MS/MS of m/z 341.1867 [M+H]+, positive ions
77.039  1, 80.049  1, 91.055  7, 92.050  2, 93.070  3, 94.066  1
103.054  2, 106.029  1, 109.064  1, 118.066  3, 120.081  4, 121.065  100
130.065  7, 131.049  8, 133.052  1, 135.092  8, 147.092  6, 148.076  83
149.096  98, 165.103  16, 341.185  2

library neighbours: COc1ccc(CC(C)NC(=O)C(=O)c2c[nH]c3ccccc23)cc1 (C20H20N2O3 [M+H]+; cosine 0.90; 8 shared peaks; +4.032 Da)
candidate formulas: C12H26ClFN6O2 (+1.3 ppm), C20H24N2O3 (+2.1 ppm), C14H25N6O2P (+5.2 ppm), C14H29ClN2O5 (+8.6 ppm); 41 CHNOPSFCl formulas within 10 ppm
formula: C20H24N2O3
fragments: 149.096 C10H13O+, 148.076 C9H10NO+, 121.065 C8H9O+
smiles: C(CC)(C(=O)NC1CCOC1c1cccnc1)c1ccc(OC)cc1
instrument: Bruker timsTOF Pro 2
collision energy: 40 eV
ccs: 179.1
